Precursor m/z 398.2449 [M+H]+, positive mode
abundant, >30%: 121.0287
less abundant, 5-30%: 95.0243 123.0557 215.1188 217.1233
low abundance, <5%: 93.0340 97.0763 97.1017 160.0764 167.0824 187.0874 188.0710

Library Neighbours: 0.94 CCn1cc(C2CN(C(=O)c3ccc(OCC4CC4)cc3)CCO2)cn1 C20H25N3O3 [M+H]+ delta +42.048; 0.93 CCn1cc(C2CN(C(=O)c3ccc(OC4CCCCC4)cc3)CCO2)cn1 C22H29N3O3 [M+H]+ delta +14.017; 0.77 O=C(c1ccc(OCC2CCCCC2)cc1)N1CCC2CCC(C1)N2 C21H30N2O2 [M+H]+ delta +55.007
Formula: C23H31N3O3
Fragments: 217.1233 C14H17O2+; 123.0557 C6H7N2O+; 121.0287 C7H5O2+; 95.0243 C4H3N2O+; 93.0340 C6H5O+
Smiles: CCn1cc(C2CN(C(=O)c3ccc(OCC4CCCCC4)cc3)CCO2)cn1
Instrument: Bruker timsTOF Pro 2
Collision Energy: 40 eV
Ccs: 215.4
